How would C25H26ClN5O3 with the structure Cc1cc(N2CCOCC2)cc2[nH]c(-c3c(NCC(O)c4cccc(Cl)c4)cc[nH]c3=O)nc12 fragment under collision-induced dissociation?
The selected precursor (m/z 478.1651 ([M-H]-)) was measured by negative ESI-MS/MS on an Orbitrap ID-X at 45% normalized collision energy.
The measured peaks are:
{267.111, 5}
{292.119, 4}
{294.135, 5}
{309.134, 6}
{324.145, 33}
{336.145, 4}
{338.161, 100}
{478.162, 11}
